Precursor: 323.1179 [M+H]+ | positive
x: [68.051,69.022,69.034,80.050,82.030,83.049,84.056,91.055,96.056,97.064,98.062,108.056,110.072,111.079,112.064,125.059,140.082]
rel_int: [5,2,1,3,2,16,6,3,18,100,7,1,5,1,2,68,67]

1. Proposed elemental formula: C14H18N4O3S
2. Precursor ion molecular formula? C14H19N4O3S+
3. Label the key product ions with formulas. 140.082 C6H10N3O+; 110.072 C5H8N3+; 96.056 C4H6N3+; 91.055 C7H7+; 84.056 C3H6N3+; 68.051 C4H6N+
4. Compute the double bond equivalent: 8
5. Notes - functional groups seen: methoxy, sulfonamide, benzene ring
6. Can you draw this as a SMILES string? COC1(c2cnnn2C)CN(S(=O)(=O)c2cccc(C)c2)C1
7. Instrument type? Bruker timsTOF Pro 2
8. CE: 60 eV
9. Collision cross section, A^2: 175.6
